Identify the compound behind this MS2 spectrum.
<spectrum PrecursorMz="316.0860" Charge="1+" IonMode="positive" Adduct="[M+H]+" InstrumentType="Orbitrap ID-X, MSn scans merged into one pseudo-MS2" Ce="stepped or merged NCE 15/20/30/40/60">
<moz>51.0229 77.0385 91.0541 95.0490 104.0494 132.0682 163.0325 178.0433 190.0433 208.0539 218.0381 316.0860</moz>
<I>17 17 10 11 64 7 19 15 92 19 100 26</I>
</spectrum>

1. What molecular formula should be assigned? C14H13N5O2S
2. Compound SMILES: Cc1cc(NC(=O)CSc2ncnn2-c2ccccc2)no1
